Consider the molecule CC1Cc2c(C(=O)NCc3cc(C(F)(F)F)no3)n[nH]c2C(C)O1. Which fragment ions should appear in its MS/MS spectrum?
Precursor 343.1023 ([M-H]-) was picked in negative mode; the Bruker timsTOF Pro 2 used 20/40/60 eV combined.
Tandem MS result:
-----
(248.104,100)
(343.103,70)
(220.109,44)
(194.094,30)
(107.062,27)
(176.083,17)
(233.081,16)
(206.093,12)
(151.088,11)
(149.072,10)
(162.067,9)
(150.068,9)
-----
